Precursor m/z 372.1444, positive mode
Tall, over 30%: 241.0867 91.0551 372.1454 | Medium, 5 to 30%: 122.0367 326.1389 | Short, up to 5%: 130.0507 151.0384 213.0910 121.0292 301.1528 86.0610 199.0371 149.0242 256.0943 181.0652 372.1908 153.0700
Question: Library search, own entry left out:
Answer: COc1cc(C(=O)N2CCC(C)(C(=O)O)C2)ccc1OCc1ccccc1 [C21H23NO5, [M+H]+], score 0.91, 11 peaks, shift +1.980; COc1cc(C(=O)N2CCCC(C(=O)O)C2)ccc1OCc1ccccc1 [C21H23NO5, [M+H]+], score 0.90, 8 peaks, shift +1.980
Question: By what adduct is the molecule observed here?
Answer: [M+H]+
Question: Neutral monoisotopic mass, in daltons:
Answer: 371.1369
Question: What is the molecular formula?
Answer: C20H21NO6
Question: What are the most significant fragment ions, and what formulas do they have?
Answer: 326.1389 C19H20NO4+; 241.0867 C15H13O3+; 130.0507 C5H8NO3+; 122.0367 C7H6O2+; 91.0551 C7H7+
Question: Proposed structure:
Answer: COc1cc(C(=O)N2CCOC(C(=O)O)C2)ccc1OCc1ccccc1
Question: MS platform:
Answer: Bruker timsTOF Pro 2
Question: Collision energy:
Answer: 20/40/60 eV combined
Question: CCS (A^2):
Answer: 190.9
